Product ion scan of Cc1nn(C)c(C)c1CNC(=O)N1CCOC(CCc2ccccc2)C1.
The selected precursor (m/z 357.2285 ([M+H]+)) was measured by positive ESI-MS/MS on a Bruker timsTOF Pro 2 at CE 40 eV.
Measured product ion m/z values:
mz,intensity
109.077,3
111.092,34
123.092,100
131.086,12
166.098,85
Collision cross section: 177.7
